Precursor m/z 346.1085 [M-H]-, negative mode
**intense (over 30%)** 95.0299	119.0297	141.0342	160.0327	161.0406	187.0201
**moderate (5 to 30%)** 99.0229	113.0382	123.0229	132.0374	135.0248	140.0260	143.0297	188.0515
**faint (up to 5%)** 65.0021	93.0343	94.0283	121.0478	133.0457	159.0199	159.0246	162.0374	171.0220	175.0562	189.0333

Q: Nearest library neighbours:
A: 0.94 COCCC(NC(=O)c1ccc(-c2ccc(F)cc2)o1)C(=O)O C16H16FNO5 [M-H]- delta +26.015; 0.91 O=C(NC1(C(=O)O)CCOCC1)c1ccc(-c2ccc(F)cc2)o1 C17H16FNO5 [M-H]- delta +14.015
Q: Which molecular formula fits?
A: C18H18FNO5
Q: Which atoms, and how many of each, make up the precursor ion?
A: C18H17FNO5-
Q: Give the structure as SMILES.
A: O=C(NC(C(=O)O)C1CCCOC1)c1ccc(-c2ccc(F)cc2)o1
Q: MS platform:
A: Bruker timsTOF Pro 2
Q: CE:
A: 60 eV
Q: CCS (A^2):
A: 188.4
